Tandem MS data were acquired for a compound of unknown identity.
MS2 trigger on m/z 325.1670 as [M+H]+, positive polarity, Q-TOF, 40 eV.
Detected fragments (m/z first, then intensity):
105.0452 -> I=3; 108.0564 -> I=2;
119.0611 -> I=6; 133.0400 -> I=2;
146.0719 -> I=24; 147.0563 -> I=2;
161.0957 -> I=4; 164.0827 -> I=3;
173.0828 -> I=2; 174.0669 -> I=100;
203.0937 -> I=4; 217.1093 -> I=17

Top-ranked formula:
C18H20N4O2
Which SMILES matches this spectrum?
c1c(C)nn2c(C)c(C(=O)NCCOc3cccc(C)c3)cnc12
